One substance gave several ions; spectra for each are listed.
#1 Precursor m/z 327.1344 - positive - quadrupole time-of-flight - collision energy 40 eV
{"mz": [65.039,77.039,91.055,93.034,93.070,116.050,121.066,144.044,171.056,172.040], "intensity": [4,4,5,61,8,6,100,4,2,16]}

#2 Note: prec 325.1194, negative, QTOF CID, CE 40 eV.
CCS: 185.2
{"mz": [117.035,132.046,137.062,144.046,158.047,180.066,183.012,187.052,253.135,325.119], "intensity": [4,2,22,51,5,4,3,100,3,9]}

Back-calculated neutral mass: 326.1271 from 327.1344 as [M+H]+, 326.1267 from 325.1194 as [M-H]-.
{"formula": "C18H18N2O4", "fragments": "from the [M-H]- precursor, 187.052 C10H7N2O2-, 180.066 C9H10NO3-, 144.046 C9H6NO-, 137.062 C8H9O2-, 117.035 C8H5O-", "smiles": "O=C(NC1C2CCC(C2)C1C(=O)O)c1coc(-c2ccccc2)n1"}
